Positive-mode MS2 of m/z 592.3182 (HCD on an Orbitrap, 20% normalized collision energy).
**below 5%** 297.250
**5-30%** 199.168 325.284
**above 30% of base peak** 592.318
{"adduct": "[M+H]+", "formula": "C32H44F3N3O2S", "name": "Fluphenazine decanoate", "smiles": "CCCCCCCCCC(=O)OCCN1CCN(CCCN2c3ccccc3Sc3ccc(C(F)(F)F)cc32)CC1"}
